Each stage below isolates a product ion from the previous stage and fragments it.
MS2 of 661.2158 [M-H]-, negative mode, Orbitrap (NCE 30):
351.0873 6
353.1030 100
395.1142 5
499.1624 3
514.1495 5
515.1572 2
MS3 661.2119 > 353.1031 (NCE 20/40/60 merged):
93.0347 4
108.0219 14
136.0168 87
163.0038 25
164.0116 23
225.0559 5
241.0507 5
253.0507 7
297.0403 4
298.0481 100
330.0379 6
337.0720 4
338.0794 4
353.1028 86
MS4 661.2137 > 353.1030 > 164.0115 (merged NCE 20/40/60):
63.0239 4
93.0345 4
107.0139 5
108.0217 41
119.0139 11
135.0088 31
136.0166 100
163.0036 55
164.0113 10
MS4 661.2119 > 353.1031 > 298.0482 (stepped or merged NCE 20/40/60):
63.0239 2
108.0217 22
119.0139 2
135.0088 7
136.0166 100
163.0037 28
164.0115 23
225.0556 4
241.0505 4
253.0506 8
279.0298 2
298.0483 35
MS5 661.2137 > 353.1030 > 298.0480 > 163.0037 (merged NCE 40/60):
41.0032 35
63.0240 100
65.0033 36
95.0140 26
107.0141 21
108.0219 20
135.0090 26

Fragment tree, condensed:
C32H37O15- -(C12H20O9)-> C20H17O6-
1. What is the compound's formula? C32H38O15
2. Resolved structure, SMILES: CC(C)=CCc1c(OC2OC(CO)C(O)C(O)C2O)cc(O)c2c(=O)c(OC3OC(C)C(O)C(O)C3O)c(-c3ccc(O)cc3)oc12
3. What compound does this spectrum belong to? Epimedoside A
